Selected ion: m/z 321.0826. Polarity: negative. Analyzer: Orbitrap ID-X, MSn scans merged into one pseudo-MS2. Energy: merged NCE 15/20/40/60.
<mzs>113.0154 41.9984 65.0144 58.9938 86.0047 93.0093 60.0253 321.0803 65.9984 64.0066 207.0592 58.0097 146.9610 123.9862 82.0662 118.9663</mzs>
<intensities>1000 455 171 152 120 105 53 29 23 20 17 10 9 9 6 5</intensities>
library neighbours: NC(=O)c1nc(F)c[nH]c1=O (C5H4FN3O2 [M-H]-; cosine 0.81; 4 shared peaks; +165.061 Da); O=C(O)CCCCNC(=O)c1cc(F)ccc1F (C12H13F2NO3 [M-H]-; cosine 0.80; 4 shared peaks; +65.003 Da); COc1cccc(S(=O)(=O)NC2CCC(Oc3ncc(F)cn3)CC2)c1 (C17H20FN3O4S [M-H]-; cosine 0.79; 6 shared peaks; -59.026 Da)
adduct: [M-H]-
candidate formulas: C14H15FN4O2S (-0.3 ppm), C16H19ClN2OS (-2.4 ppm), C10H18ClF3N2O4 (-2.6 ppm), C8H21Cl2FN6S (-3.3 ppm); 36 CHNOPSFCl formulas within 5 ppm
formula: C14H15FN4O2S
fragments: 113.0154 C4H2FN2O-; 93.0093 C4HN2O-; 65.0144 C3HN2-; 41.9984 CNO-
smiles: O=C(Nc1cccs1)N1CCCC(Oc2ncc(F)cn2)C1
